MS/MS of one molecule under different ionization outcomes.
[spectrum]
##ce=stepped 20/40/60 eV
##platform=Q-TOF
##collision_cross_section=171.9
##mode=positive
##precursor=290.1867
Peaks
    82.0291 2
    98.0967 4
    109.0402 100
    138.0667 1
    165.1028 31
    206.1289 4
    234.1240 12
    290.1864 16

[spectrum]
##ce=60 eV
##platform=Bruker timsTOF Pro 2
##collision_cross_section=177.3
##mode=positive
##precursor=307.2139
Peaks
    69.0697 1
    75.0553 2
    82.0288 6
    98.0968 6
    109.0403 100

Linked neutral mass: 306.2060 from 290.1867 as [M+H-NH3]+; 306.2066 from 307.2139 as [M+H]+
Formula	C16H26N4O2
Fragments	from the [M+H-NH3]+ precursor, 234.1240 C12H16N3O2+, 206.1289 C11H16N3O+, 165.1028 C9H13N2O+, 109.0402 C5H5N2O+, 98.0967 C6H12N+
Smiles	C(C)(C)(C)n1ncc(C(=O)N(CC(N)=O)C2CCCC2)c1C
